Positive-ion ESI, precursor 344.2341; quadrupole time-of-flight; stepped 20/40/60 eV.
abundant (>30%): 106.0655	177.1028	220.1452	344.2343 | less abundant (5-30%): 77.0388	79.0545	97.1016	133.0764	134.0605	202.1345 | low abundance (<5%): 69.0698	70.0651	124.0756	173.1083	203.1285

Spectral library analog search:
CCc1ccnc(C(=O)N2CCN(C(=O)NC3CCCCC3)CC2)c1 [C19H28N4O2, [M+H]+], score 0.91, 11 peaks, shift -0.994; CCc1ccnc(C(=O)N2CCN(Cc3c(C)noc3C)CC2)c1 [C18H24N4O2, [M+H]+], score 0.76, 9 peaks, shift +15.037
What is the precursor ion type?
[M+H]+
Possible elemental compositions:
C17H30FN3O3 (-0.9 ppm), C20H29N3O2 (+2.5 ppm), C10H27F2N9O2 (+3.6 ppm), C15H29F4N3O (+6.3 ppm), C25H29N (-9.3 ppm); 20 CHNOPSFCl formulas within 10 ppm
What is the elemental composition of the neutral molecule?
C20H29N3O2
Assigned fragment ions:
220.1452 C12H18N3O+, 177.1028 C10H13N2O+, 106.0655 C7H8N+
What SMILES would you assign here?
Cc1ccc(C(=O)N2CCN(C(=O)CC3CCCCC3)CC2)nc1C
Name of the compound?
2-cyclohexyl-1-[4-(5,6-dimethylpyridine-2-carbonyl)piperazin-1-yl]ethan-1-one
